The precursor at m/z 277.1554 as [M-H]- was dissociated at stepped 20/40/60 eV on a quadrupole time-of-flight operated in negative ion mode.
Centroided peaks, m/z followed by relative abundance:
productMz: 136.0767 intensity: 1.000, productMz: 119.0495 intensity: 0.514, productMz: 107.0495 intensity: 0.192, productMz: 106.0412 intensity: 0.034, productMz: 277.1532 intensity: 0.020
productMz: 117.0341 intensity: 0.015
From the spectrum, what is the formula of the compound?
C15H22N2O3
Translate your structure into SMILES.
O=C(NCCc1ccccc1O)NC1CCCOCC1
So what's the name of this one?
3-[2-(2-hydroxyphenyl)ethyl]-1-(oxepan-4-yl)urea
